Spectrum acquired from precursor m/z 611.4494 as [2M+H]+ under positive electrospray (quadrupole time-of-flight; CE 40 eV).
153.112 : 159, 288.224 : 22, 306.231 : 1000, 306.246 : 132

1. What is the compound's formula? C16H27N5O
2. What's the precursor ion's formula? C32H55N10O2+
3. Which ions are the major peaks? 306.231 C16H28N5O+, 153.112 C7H13N4+
4. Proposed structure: CC(CC(=O)Nc1ccn(C2CCNC2)n1)C1CCNCC1
5. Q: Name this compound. 3-(piperidin-4-yl)-N-[1-(pyrrolidin-3-yl)-1H-pyrazol-3-yl]butanamide
